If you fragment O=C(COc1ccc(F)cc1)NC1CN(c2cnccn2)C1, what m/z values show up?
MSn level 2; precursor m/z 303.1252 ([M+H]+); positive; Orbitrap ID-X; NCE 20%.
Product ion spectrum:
108.0552 (4, C5H6N3+), 133.0630 (15, C7H7N3+), 134.0708 (44, C7H8N3+), 150.0895 (2, C7H10N4+), 192.1001 (4, C9H12N4O+), 303.1252 (100, C15H16FN4O2+)
